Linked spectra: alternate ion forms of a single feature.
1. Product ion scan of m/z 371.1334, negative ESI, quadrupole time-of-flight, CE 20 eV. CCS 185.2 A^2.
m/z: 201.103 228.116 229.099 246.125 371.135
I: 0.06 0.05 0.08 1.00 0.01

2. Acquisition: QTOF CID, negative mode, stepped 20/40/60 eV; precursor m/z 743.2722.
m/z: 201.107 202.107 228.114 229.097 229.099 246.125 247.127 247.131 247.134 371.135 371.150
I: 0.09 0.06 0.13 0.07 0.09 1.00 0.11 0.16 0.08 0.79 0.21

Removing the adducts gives 372.1407 from 371.1334 as [M-H]-; 372.1397 from 743.2722 as [2M-H]-.
Formula: C16H19F3N4O3. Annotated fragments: from the [2M-H]- precursor, 246.125 C13H16N3O2-; 228.114 C13H14N3O-. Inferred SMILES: Cc1ccc(C(=O)NC2CC2)cc1NCC(=O)NC(=O)NCC(F)(F)F.
